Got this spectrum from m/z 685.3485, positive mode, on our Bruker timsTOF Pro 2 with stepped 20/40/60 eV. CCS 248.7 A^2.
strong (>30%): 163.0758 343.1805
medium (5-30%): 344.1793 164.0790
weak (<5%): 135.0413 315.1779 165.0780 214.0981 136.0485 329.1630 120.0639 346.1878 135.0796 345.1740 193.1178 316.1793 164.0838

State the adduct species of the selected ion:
[2M+H]+
Which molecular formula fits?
C18H22N4O3
Can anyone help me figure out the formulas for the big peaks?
163.0758 C10H11O2+
Top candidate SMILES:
Cn1cc(N2CCN(Cc3cccc4c3OCCCO4)CC2=O)cn1
